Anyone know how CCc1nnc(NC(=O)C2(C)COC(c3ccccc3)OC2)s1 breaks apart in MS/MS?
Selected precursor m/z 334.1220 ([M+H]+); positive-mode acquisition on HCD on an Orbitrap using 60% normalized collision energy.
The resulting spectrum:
strong (>30%): 113.016 142.043 156.022
medium (5-30%): 69.033 170.074 184.090
weak (<5%): 55.054 56.049 84.985 88.021 95.012 130.043
